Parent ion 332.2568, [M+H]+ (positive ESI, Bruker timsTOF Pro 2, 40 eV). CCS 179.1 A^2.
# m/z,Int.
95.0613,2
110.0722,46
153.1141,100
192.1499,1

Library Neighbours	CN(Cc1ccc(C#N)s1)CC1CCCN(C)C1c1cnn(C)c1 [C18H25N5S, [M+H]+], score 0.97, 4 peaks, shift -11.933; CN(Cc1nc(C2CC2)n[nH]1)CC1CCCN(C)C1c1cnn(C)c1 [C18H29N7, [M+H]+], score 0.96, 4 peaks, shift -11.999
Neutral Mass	331.2484
Formula	C17H29N7
Fragments	153.1141 C7H13N4+, 110.0722 C5H8N3+
Smiles	CCc1nc(CN(C)CC2CCCN(C)C2c2cnn(C)c2)n[nH]1
